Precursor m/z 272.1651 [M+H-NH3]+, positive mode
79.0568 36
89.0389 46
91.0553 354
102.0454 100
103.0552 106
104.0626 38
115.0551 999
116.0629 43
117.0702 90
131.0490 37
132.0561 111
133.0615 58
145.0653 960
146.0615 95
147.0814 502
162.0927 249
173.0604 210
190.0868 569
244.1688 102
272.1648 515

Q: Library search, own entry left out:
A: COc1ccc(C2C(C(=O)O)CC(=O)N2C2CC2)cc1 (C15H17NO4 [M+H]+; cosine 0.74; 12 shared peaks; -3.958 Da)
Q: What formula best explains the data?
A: C17H24N2O2
Q: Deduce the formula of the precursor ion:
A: C17H22NO2+
Q: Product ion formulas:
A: 190.0868 C11H12NO2+; 145.0653 C10H9O+; 115.0551 C9H7+
Q: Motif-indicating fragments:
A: 91.0553 = benzyl/tropylium
Q: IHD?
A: 7
Q: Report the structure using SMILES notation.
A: COc1cccc2c1CCC2(N)C(=O)NC1CCCCC1
Q: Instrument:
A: Bruker timsTOF Pro 2
Q: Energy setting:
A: 20/40/60 eV combined
Q: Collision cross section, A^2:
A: 175.3
